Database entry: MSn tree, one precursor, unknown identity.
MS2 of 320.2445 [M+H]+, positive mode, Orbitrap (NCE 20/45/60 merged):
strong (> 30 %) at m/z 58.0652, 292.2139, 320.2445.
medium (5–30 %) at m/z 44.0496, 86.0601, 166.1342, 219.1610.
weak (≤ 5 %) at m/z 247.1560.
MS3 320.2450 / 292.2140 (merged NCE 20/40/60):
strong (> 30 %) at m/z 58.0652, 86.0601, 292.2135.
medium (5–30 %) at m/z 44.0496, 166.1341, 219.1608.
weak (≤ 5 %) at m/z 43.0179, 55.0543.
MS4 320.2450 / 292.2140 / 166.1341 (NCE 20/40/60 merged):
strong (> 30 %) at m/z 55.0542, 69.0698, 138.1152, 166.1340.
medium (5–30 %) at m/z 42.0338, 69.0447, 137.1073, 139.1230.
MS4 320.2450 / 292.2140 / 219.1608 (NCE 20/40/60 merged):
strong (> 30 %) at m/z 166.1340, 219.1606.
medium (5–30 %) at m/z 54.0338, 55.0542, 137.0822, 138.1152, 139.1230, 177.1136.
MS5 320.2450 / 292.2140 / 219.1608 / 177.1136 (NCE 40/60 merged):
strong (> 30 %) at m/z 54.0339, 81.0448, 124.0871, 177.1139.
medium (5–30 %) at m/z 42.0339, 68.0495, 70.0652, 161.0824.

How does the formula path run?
C17H30N5O+, minus C2H4 gives C15H26N5O+, minus C3H7NO gives C12H19N4+, minus C3H6 gives C9H13N4+
1. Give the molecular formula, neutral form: C17H29N5O
2. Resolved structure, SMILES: CC1CC(C)CN(c2nnc(C3CCC3)n2CC(=O)N(C)C)C1
